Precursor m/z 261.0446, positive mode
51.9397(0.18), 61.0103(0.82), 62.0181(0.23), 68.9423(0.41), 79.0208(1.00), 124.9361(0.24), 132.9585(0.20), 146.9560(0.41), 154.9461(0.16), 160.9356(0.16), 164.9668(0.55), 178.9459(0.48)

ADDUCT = [M+Na]+
FORMULA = C11H8F2N2O2
INSTRUMENT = Orbitrap ID-X
COLLISION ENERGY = NCE 60%
